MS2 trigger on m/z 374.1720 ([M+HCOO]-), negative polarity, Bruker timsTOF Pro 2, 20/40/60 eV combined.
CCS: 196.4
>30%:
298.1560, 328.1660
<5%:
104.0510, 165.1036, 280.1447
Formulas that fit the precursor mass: C18H23N3O3 (-0.4 ppm), C16H22F3N3O (+7.0 ppm), C10H24FN5O6 (+8.3 ppm), C18H23F4N (-8.7 ppm); 34 CHNOPSFCl formulas within 10 ppm
What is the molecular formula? C18H23N3O3
Which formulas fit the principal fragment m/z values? 328.1660 C18H22N3O3-; 298.1560 C17H20N3O2-; 104.0510 C7H6N-
Which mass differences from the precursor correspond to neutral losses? CH2O2 (formic acid from the adduct) to 328.1660
Give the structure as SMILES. Cn1cc(C(=O)NC(CO)c2ccccc2)c(C2CCOCC2)n1
